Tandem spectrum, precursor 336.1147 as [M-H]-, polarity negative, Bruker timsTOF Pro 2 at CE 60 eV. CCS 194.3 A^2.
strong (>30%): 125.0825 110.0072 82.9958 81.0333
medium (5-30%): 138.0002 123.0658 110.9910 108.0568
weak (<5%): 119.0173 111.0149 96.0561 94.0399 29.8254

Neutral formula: C14H19N5O3S. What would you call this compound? ethyl 3-methyl-5-({[3-(1H-1,2,4-triazol-3-yl)propyl]carbamoyl}amino)thiophene-2-carboxylate. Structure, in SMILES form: CCOC(=O)c1sc(NC(=O)NCCCc2nc[nH]n2)cc1C.
